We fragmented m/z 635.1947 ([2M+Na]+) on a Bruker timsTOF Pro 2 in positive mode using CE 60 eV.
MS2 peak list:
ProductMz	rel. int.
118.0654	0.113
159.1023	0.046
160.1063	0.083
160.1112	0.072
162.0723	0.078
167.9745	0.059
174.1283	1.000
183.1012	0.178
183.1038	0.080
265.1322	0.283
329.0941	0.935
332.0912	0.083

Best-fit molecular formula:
C15H18N2O3S
Precursor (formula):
C30H36N4NaO6S2+
Main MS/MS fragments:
167.9745 C6H2NO3S+; 160.1112 C11H14N+; 118.0654 C8H8N+
Tentative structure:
c12ccccc1C(C)(C)CCN2S(=O)(=O)Cc1ccon1
